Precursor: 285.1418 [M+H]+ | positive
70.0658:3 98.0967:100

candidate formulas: C15H22FO2P (+1.3 ppm), C9H24N4O2S2 (+1.6 ppm), C14H18F2N2O2 (+3.1 ppm), C13H20N2O5 (-9.5 ppm), C9H16F4N6 (-9.6 ppm); 24 CHNOPSFCl formulas within 10 ppm
formula: C14H18F2N2O2
fragments: 98.0967 C6H12N+
name: N-[4-(difluoromethoxy)phenyl]-1-methylpiperidine-2-carboxamide
smiles: CN1CCCCC1C(=O)Nc1ccc(OC(F)F)cc1
instrument: Bruker timsTOF Pro 2
collision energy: 40 eV
ccs: 169.1
